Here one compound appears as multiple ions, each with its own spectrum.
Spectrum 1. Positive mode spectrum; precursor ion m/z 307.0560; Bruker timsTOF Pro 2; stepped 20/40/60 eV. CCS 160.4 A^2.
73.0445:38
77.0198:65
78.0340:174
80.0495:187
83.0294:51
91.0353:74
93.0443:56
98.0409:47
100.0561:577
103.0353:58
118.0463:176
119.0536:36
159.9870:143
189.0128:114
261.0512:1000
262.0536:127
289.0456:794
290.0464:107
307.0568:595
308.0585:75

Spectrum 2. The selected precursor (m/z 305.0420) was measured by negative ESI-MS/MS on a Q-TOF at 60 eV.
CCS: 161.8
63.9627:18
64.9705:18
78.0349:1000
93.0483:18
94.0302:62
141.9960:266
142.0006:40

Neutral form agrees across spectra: 306.0487 from 307.0560 as [M+H]+, 306.0493 from 305.0420 as [M-H]-.
Formula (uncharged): C11H12F2N2O4S
Annotated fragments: from the [M+H]+ precursor, 289.0456 C11H11F2N2O3S+; 261.0512 C10H11F2N2O2S+; 118.0463 C5H6F2N+; 100.0561 C5H7FN+; 80.0495 C5H6N+
SMILES: O=C(O)c1ccc(S(=O)(=O)NCCC2CC2(F)F)cn1
Best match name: 5-{[2-(2,2-difluorocyclopropyl)ethyl]sulfamoyl}pyridine-2-carboxylic acid
